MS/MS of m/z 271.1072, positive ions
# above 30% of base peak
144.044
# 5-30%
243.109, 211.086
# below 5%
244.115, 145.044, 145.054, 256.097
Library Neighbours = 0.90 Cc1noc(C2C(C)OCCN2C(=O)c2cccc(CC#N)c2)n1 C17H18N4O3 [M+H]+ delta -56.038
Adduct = [M+H-NH3]+
Neutral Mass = 287.1270
Formula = C15H17N3O3
Fragments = 211.086 C13H11N2O+, 144.044 C9H6NO+
Rdbe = 9
Name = (2S,4S)-1-(1H-indole-7-carbonyl)-4-methoxypyrrolidine-2-carboxamide
Smiles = COC1CC(C(N)=O)N(C(=O)c2cccc3cc[nH]c23)C1
Instrument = Bruker timsTOF Pro 2
Collision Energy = 20 eV
Ccs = 165.1
